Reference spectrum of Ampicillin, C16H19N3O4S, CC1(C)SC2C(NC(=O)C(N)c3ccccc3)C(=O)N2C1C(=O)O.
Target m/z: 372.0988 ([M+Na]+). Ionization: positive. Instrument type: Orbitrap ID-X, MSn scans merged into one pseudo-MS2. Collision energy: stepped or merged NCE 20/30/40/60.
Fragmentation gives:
s, >30% | 196.0368 [C10H7NNaO2+], 182.0246 [C6H9NNaO2S+]
m, 5-30% | 213.0635 [C10H10N2NaO2+], 372.0987 [C16H19N3NaO4S+], 106.0649 [C7H8N+], 128.0469 [C7H7NNa+], 300.1142 [C14H19N3NaOS+]
w, <5% | 267.0408 [C9H12N2NaO4S+], 311.0823 [C15H16N2NaO2S+], 277.0949 [C15H14N2NaO2+], 223.0510 [C8H12N2NaO2S+], 79.0540 [C6H7+]
